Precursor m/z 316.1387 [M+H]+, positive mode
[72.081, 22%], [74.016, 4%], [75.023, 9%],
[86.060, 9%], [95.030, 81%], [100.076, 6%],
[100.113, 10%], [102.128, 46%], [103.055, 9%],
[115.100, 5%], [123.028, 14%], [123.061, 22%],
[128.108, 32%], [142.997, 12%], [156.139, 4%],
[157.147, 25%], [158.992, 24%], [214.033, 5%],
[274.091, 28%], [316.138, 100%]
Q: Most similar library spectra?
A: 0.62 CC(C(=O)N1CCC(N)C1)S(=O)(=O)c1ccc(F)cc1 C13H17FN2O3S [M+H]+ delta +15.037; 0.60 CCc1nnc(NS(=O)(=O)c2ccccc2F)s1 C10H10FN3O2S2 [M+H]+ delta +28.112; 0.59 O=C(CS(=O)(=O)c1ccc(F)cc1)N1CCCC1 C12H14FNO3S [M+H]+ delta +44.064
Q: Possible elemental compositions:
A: C9H18N9O2P (-2.2 ppm), C15H22FNO3S (+3.1 ppm), C16H15F2N5 (+5.9 ppm), C9H23FN5O2PS (+6.4 ppm); 35 CHNOPSFCl formulas within 10 ppm
Q: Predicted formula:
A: C15H22FNO3S
Q: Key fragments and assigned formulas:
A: 274.091 C12H17FNO3S+, 158.992 C6H4FO2S+, 157.147 C9H19NO+, 142.997 C6H4FOS+, 128.108 C7H14NO+, 102.128 C6H16N+, 95.030 C6H4F+, 72.081 C4H10N+
Q: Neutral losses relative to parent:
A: C3H6 (propene) to 274.091
Q: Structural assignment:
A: S(=O)(=O)(c1ccc(F)cc1)C(C)C(=O)N(CCC)CCC
Q: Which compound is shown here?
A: 2-(4-fluorobenzenesulfonyl)-N,N-dipropylpropanamide
Q: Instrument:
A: Bruker timsTOF Pro 2
Q: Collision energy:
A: 20/40/60 eV combined
Q: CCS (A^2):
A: 167.3
